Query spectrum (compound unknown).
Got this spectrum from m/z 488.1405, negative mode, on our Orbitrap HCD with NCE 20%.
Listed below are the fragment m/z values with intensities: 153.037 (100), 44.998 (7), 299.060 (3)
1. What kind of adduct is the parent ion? [M+HCOO]-
2. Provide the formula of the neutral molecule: C24H21N5O2S
3. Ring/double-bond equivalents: 17
4. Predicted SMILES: C(Cc1c[nH]c2ccccc12)n1c(SCc2cccc(OC)c2)nc2nccnc2c1=O
5. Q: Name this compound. 3-[2-(1H-INDOL-3-YL)ETHYL]-2-[(3-METHOXYBENZYL)SULFANYL]-4(3H)-PTERIDINONE
